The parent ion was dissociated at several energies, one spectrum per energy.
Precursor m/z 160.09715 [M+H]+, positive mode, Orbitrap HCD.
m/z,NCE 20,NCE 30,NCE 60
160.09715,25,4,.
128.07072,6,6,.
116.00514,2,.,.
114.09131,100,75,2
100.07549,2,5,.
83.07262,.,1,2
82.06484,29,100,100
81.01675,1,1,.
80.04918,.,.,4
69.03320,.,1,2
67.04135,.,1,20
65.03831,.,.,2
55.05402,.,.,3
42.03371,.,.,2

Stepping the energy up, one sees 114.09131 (C6H12NO+) lose its lead to 82.06484 (C5H8N+).
fragments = 114.09131 C6H12NO+; 82.06484 C5H8N+; 67.04135 C4H5N+
formula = C7H13NO3
smiles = CN1CC(OC)CC1C(=O)O
name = (2S,4S)-4-Methoxy-1-methylpyrrolidine-2-carboxylic acid
reported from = Petiveria alliacea
